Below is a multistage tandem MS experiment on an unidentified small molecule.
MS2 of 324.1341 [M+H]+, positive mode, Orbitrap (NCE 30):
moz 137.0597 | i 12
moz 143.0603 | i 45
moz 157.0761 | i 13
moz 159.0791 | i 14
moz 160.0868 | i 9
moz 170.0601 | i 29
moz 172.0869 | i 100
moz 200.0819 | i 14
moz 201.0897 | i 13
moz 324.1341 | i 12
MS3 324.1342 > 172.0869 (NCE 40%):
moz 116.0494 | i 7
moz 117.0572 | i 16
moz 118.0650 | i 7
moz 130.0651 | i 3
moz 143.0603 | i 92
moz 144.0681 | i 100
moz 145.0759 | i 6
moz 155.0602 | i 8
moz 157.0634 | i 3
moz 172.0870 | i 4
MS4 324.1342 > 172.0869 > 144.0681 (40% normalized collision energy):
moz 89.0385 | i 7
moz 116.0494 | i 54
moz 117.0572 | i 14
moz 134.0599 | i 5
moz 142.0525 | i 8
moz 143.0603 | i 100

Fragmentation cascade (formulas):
C18H18N3O3+ -(C8H8O3)-> C10H10N3+ -(CH2N)-> C9H8N2+
{"formula": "C18H17N3O3", "smiles": "COc1ccccc1OCC(=O)NN=Cc1c[nH]c2ccccc12"}
